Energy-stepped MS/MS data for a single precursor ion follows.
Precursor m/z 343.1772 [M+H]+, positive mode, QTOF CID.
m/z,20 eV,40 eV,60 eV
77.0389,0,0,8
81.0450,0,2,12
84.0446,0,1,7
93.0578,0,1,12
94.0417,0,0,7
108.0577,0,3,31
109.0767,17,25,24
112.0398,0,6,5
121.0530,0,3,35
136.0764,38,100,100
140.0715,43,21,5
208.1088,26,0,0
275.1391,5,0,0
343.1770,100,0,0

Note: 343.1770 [C18H23N4O3+] is the top peak at low CE, replaced by 136.0764 [C8H10NO+] once the energy is high.
Question: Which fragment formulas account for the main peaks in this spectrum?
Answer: 208.1088 C10H14N3O2+; 140.0715 C7H10NO2+; 136.0764 C8H10NO+; 109.0767 C6H9N2+; 93.0578 C6H7N+; 81.0450 C4H5N2+
Question: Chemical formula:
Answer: C18H22N4O3
Question: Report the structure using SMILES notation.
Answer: COc1ccc(N2CC(C(=O)NCCCn3cccn3)CC2=O)cc1
